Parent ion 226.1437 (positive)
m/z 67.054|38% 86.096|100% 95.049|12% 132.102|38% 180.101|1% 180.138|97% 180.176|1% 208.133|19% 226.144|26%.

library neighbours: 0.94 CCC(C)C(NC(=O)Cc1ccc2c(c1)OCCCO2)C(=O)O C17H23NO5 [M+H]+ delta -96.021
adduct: [M+H]+
neutral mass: 225.1365
formula: C12H19NO3
fragments: 208.133 C12H18NO2+, 180.138 C11H18NO+, 132.102 C6H14NO2+, 86.096 C5H12N+, 67.054 C5H7+
smiles: CC(C)(C)C(NC(=O)C1CC=CC1)C(=O)O
instrument: Orbitrap ID-X
collision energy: NCE 15
